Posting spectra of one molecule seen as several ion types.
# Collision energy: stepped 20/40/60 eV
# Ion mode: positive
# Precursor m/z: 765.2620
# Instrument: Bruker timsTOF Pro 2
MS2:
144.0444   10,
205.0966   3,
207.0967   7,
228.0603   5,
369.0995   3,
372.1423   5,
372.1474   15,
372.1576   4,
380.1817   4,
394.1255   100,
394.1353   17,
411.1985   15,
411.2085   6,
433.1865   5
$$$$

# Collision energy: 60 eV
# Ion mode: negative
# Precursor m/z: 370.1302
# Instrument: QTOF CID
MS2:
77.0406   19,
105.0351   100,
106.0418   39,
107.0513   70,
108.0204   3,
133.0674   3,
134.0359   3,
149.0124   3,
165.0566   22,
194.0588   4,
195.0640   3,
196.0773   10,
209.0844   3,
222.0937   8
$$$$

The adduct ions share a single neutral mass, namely 371.1364 from 765.2620 as [2M+Na]+, 371.1375 from 370.1302 as [M-H]-.
Formula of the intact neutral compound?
C20H21NO6
Fragment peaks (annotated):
from the [2M+Na]+ precursor, 394.1255 C20H21NNaO6+, 144.0444 C9H6NO+
Can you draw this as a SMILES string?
COC(=O)Cc1ccc(OCC(=O)Nc2ccc3c(c2)OCCCO3)cc1
